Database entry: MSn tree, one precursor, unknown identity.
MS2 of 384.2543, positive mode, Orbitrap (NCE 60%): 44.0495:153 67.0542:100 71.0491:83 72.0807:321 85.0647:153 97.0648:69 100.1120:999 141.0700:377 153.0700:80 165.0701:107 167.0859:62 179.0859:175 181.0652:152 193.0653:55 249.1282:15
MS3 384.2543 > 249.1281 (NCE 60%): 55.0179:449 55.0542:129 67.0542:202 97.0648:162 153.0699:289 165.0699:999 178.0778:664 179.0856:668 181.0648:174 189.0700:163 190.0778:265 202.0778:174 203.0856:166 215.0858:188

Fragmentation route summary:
C24H34NO3+ -(C6H17NO2)-> C18H17O+
{"adduct": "[M+H]+", "formula": "C24H33NO3", "class": "Benzenoids > Naphthalenes", "name": "nafronyl", "smiles": "CCN(CC)CCOC(=O)C(Cc1cccc2ccccc12)CC1CCCO1"}
